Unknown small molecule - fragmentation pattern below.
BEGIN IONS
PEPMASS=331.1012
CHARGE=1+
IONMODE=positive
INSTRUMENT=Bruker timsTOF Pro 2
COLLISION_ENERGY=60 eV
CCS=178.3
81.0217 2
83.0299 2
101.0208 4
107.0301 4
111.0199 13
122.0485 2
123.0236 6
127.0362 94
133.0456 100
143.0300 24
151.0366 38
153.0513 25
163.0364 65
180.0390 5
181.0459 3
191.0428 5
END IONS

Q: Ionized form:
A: [M+H]+
Q: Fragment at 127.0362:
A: C7H5F2+
Q: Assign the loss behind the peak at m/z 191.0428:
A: C6H8N2O2
Q: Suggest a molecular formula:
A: C16H12F2N4O2
Q: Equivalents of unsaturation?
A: 12
Q: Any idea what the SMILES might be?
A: COc1cc(-c2noc(C3CC3c3ccc(F)cc3F)n2)ncn1
